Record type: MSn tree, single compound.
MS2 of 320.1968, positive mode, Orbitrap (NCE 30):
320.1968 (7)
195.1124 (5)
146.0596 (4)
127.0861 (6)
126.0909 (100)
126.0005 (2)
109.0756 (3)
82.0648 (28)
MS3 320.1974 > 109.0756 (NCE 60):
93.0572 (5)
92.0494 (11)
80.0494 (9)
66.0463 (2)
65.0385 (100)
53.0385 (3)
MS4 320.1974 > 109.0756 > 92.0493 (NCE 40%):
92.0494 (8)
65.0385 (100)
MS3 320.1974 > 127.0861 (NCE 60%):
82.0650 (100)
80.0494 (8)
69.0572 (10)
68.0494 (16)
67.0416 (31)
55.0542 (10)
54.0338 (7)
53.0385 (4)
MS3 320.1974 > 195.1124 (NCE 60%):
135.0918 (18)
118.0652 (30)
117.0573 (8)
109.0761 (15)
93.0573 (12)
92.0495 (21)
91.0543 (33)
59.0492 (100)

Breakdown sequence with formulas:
C17H26N3O3+ -(C11H17NO3)-> C6H9N2+ -(H3N)-> C6H6N+
C17H26N3O3+ -(C11H15NO2)-> C6H11N2O+
C17H26N3O3+ -(C7H11NO)-> C10H15N2O2+
Adduct: [M+H]+
Formula: C17H25N3O3
Smiles: COC(C)C(=O)Nc1cccc(NC(=O)CCC2CCNC2)c1
